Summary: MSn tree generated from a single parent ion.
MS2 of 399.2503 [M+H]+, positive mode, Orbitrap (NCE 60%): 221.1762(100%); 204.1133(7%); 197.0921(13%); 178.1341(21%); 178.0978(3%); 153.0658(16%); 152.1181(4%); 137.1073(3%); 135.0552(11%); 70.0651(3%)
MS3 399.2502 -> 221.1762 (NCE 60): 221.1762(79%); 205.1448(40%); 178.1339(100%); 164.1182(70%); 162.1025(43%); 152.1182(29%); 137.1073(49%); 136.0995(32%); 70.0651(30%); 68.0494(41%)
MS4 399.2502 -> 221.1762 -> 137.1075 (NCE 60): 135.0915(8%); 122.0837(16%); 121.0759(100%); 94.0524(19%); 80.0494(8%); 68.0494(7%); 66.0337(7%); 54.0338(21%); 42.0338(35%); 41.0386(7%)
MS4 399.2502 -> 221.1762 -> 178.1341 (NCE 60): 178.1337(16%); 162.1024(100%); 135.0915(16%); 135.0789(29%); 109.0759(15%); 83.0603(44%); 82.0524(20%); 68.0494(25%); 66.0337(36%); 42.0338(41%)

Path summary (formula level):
C21H31N6O2+ -(C9H10N2O2)-> C12H21N4+ -(C4H8N2)-> C8H13N2+
C21H31N6O2+ -(C9H10N2O2)-> C12H21N4+ -(C2H5N)-> C10H16N3+
{"formula": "C21H30N6O2", "smiles": "Cc1cc(N2CCN(C(=O)c3n[nH]c4c3CC(C)OC4C)CC2)nc(C(C)C)n1"}
